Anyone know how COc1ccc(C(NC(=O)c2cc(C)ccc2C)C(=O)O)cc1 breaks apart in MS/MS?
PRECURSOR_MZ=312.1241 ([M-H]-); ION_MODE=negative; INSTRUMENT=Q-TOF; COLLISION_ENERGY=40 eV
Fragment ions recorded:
102.0330 [34] / 118.0291 [10] C7H4NO- / 120.0448 [100] C7H6NO- / 121.0281 [5] / 147.0340 [15] C8H5NO2- / 252.1065 [61] C16H14NO2- / 268.1367 [4] C17H18NO2-
